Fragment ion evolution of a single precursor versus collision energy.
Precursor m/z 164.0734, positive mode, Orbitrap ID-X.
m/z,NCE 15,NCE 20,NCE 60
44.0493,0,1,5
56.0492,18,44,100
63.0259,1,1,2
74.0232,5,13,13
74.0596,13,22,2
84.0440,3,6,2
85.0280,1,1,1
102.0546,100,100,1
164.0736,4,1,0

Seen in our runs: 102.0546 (C4H8NO2+) tops the low-energy scan, 56.0492 (C3H6N+) tops the high-energy scan.
Adduct: [M]+
Fragments: 102.0546 C4H8NO2+; 74.0596 C3H8NO+; 74.0232 C2H4NO2+; 56.0492 C3H6N+
Formula: C6H14NO2S+
Class: Amino acids, peptides, and analogues
Np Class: Amino acids and Peptides; Small peptides
Name: S-Methyl-L-methionine
Smiles: C[S+](C)CCC(N)C(=O)O
Main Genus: Arabidopsis
